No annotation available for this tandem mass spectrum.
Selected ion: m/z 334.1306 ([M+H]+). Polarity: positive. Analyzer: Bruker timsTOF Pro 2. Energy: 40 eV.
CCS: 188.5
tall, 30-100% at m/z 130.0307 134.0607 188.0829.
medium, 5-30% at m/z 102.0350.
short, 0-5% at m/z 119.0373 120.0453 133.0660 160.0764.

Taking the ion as [M+H]+, the neutral mass is 334.1306 - 1.0073 = 333.1233 Da.
Taking C18H15N5O2 from the 56 candidates at 10 ppm (+2.2 ppm error, RDBE 14).
Candidate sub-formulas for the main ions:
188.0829 C10H10N3O+, loss of C8H6N2O
134.0607 C8H8NO+, loss of C10H8N4O
130.0307 C8H4NO+, loss of C10H12N4O
102.0350 C7H4N+, loss of C11H12N4O2
The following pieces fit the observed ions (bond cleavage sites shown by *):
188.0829 *Cc1n[nH]c(-c2ccc(OC)cc2)n1
134.0607 *CNC(=O)c1ccc(*)cc1
130.0307 *C(=O)c1ccc(C#N)cc1
102.0350 *c1ccc(C#N)cc1
This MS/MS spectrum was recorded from COc1ccc(-c2nc(CNC(=O)c3ccc(C#N)cc3)n[nH]2)cc1, which has the formula C18H15N5O2.
